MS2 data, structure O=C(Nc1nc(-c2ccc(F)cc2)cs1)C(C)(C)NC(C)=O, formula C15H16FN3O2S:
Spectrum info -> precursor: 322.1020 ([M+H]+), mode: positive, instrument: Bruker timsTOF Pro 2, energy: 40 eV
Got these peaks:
#m/z (Th)	Int.	ion
100.077	4	C5H10NO+
109.046	4	C7H6F+
153.018	12
168.029	5
195.039	100	C9H8FN2S+
219.040	7	C11H8FN2S+
235.071	9	C12H12FN2S+
CCS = 176.2
